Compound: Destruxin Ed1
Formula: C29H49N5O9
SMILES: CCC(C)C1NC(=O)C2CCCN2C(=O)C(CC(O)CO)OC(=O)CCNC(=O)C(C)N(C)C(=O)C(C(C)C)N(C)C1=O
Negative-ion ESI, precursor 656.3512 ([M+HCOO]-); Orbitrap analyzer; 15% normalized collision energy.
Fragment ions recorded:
Intense: 424.2907 610.3441 [C29H48N5O9-]. Faint: 478.3015.
